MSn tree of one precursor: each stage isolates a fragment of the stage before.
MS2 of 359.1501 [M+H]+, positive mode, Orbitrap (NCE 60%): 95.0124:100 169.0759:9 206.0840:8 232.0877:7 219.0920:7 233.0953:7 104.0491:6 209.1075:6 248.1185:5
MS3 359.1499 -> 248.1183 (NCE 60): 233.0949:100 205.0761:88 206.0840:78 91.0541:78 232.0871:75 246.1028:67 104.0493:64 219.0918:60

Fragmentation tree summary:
C21H19N4O2+ -(C5H5NO2)-> C16H14N3+
Proposed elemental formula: C21H18N4O2. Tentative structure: C1c2c(nn(-c3ccccc3C)c2-n2cccc2)CN1C(=O)c1ccco1.
